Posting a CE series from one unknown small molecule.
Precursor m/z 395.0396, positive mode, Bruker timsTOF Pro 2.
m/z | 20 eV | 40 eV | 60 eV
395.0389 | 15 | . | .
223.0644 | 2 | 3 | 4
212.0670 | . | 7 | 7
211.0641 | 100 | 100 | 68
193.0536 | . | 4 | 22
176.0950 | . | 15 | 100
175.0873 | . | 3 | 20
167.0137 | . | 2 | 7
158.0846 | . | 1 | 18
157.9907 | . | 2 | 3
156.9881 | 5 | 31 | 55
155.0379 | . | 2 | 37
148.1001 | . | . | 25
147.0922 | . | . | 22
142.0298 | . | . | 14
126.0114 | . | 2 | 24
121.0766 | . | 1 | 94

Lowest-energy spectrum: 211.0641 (C10H12ClN2O+) on top. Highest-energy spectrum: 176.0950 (C10H12N2O+) on top.
Adduct: [M+H]+
Fragments: 211.0641 C10H12ClN2O+, 193.0536 C10H10ClN2+, 176.0950 C10H12N2O+, 175.0873 C10H11N2O+, 158.0846 C10H10N2+, 156.9881 C7H6ClS+, 155.0379 C7H8ClN2+, 148.1001 C9H12N2+
Formula: C18H16Cl2N2O2S
Name: N-[2-chloro-5-(2-oxopyrrolidin-1-yl)phenyl]-2-[(2-chlorophenyl)sulfanyl]acetamide
Smiles: O=C(CSc1ccccc1Cl)Nc1cc(N2CCCC2=O)ccc1Cl
